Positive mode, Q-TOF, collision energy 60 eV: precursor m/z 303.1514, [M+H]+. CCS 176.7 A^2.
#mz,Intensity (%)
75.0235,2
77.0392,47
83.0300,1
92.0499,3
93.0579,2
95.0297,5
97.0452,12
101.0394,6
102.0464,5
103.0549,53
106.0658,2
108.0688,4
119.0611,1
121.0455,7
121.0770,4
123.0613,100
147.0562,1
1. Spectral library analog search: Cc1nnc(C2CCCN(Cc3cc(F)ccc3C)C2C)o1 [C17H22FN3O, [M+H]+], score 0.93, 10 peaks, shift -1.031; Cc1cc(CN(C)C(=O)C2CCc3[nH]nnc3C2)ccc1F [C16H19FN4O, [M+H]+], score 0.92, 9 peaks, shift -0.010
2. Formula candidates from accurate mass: C17H19FN2O2 (+3.5 ppm), C9H24ClFN6S (-4.8 ppm), C20H18N2O (+7.3 ppm); 34 CHNOPSFCl formulas within 10 ppm
3. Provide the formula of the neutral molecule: C17H19FN2O2
4. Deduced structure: COCC(=O)Nc1cccc(NCc2cc(F)ccc2C)c1
